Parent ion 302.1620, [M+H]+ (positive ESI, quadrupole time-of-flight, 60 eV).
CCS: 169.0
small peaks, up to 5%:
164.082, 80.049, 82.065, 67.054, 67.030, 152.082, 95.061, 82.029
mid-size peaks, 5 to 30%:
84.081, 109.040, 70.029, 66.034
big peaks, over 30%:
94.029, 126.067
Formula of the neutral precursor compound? C15H19N5O2. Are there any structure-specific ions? 84.081 = tetrahydropyridinium (piperidine type). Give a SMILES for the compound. COc1ccnc(NC2CCN(C(=O)c3ccc[nH]3)CC2)n1.
